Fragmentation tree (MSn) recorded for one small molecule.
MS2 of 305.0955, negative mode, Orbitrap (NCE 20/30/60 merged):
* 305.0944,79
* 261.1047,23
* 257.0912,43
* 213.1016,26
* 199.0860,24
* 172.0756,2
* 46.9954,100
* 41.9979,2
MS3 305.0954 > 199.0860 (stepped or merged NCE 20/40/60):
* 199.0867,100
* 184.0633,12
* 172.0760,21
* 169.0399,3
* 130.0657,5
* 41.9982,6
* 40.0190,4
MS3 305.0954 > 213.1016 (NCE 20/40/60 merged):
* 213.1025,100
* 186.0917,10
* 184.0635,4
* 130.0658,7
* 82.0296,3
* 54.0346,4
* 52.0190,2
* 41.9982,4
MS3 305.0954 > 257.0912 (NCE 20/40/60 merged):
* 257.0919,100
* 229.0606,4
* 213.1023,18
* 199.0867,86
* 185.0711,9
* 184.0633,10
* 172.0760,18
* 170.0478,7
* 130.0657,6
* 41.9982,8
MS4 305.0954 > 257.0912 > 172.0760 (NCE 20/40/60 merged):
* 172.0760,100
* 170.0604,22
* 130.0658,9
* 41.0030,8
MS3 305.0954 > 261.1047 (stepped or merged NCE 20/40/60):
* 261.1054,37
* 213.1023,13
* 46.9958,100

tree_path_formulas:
C15H17N2O3S- -(CH4S)-> C14H13N2O3- -(C3H3NO2)-> C11H10NO-
C15H17N2O3S- -(CO2)-> C14H17N2OS-
1. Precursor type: [M-H]-
2. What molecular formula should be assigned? C15H18N2O3S
3. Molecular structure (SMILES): CSCCC(NC(=O)c1ccc2ccn(C)c2c1)C(=O)O
4. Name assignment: EiM08-36790
